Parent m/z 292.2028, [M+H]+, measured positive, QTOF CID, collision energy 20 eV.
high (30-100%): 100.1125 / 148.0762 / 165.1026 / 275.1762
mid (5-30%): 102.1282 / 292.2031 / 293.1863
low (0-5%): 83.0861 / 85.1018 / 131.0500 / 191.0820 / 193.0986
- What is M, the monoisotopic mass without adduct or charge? 291.1947
- State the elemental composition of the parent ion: C16H26N3O2+
- For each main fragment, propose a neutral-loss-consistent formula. 275.1762 C16H23N2O2+; 165.1026 C9H13N2O+; 148.0762 C9H10NO+; 102.1282 C6H16N+; 100.1125 C6H14N+
- m/z 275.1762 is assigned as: C16H23N2O2+
- Which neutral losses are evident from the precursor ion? H3N (ammonia) to 275.1762
- Formula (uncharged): C16H25N3O2
- Total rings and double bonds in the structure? 6
- Please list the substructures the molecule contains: amide, urea, benzene ring
- Structure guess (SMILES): CCC(CC)CNC(=O)NCCc1cccc(C(N)=O)c1
